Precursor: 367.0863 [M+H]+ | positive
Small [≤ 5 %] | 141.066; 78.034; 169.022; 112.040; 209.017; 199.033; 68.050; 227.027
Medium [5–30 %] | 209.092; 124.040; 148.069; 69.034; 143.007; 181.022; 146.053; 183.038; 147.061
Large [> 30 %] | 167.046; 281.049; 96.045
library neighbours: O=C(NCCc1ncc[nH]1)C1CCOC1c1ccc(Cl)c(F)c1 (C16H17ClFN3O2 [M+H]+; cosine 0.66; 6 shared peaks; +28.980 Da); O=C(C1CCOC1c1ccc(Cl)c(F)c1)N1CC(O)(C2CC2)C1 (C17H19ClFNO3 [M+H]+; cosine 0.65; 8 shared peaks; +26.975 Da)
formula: C17H16ClFN2O4
fragments: 281.049 C13H11ClFN2O2+, 209.092 C10H13N2O3+, 167.046 C7H7N2O3+, 148.069 C10H9F+, 143.007 C7H5ClF+, 124.040 C6H6NO2+, 96.045 C5H6NO+, 69.034 C4H5O+
smiles: C1(c2ccc(Cl)c(F)c2)OCCC1C(=O)N1CC2C(=O)NC(=O)C2C1
instrument: Bruker timsTOF Pro 2
collision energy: 40 eV
ccs: 186.0
